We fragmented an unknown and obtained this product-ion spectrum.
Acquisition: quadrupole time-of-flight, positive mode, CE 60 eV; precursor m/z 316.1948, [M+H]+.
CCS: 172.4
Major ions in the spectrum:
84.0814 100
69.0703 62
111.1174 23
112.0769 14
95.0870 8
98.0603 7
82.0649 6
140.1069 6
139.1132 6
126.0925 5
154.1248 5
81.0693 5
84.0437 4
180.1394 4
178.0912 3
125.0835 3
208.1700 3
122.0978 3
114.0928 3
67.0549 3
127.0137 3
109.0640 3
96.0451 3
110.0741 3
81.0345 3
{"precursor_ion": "C16H30NO3S+", "diagnostic_ions": "84.0814 = tetrahydropyridinium (piperidine type)", "formula": "C16H29NO3S", "smiles": "CCS(=O)(=O)C1CCN(C(=O)C2(C)CCCCCC2)CC1", "name": "4-(ethanesulfonyl)-1-(1-methylcycloheptanecarbonyl)piperidine"}
